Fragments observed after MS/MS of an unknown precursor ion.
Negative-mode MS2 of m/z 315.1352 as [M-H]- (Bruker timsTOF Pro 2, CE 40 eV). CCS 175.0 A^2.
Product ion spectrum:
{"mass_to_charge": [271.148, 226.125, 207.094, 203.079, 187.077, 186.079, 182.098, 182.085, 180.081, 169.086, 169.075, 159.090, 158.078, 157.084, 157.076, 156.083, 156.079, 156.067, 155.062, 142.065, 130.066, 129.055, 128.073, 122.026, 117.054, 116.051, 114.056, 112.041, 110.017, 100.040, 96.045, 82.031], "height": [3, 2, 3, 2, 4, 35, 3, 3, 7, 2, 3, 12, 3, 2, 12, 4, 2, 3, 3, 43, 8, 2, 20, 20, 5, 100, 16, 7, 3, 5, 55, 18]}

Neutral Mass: 316.1423
Precursor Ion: C17H19N2O4-
Fragments: 186.079 C8H12NO4-; 142.065 C10H8N-; 122.026 C6H4NO2-; 116.051 C8H6N-; 96.045 C5H6NO-
Formula: C17H20N2O4
Rdbe: 9
Groups: carboxylic acid; amide; benzene ring; indole
Name: 2-[(2-ethoxycyclopropyl)formamido]-3-(1H-indol-3-yl)propanoic acid
Smiles: CCOC1CC1C(=O)NC(Cc1c[nH]c2ccccc12)C(=O)O
